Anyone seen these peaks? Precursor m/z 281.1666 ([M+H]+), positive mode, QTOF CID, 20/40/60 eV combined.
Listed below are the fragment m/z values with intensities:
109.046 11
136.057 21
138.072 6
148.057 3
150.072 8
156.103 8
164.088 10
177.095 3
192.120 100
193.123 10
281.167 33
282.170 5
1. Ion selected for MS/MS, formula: C15H22FN2O2+
2. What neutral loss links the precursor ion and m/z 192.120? C3H7NO2
3. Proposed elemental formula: C15H21FN2O2
4. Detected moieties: amide, methoxy, aniline nitrogen, benzene ring, piperidine, aryl fluoride
5. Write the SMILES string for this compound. COCC(=O)NC1CCCN(c2cc(C)ccc2F)C1
